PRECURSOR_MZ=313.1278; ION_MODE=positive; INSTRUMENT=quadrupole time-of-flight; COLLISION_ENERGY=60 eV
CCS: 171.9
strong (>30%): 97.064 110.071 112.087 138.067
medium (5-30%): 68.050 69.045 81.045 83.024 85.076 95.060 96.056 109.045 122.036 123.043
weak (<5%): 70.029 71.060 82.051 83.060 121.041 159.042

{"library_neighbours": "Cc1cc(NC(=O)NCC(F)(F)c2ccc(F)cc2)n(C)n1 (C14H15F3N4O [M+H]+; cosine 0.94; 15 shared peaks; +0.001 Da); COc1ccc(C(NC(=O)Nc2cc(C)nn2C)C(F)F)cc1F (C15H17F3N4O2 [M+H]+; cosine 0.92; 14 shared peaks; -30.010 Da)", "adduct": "[M+H]+", "formula": "C14H15F3N4O", "precursor_ion": "C14H16F3N4O+", "fragments": "138.067 C6H8N3O+; 112.087 C5H10N3+; 110.071 C5H8N3+", "name": "3-(1,3-dimethyl-1H-pyrazol-5-yl)-1-(2,2,2-trifluoro-1-phenylethyl)urea", "smiles": "Cc1cc(NC(=O)NC(c2ccccc2)C(F)(F)F)n(C)n1"}
